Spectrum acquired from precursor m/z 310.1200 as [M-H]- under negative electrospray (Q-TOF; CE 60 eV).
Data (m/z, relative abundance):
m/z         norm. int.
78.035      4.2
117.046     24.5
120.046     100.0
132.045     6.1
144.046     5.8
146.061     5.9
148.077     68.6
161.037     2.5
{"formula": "C17H17N3O3", "smiles": "O=C(NCC(=O)N1CCCc2cccc(O)c21)c1cccnc1"}
